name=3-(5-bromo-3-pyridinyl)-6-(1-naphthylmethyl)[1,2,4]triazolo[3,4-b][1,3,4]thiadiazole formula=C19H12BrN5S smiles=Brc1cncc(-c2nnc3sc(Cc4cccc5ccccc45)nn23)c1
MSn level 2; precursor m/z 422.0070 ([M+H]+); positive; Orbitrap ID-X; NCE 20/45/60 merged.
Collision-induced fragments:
strong (>30%): 141.070 [C11H9+] 422.007 [C19H13BrN5S+]
medium (5-30%): 115.054 167.073 182.955
weak (<5%): 108.080 152.062 166.065
